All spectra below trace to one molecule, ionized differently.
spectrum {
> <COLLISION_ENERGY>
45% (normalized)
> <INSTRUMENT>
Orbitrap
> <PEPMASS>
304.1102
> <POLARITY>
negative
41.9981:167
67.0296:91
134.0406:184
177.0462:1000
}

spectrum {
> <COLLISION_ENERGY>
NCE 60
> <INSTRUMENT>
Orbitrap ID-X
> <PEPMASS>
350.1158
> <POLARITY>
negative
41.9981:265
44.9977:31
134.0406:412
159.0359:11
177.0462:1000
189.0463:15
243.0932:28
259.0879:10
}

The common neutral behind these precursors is 305.1175 from 304.1102 as [M-H]-; 305.1176 from 350.1158 as [M+HCOO]-.
{"formula": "C15H16FN3O3", "fragments": "from the [M-H]- precursor, 134.0406 C8H5FN-, 67.0296 C3H3N2-, 41.9981 CNO-", "smiles": "NC(=O)C1(O)CCN(C(=O)c2cc3c(F)cccc3[nH]2)CC1"}
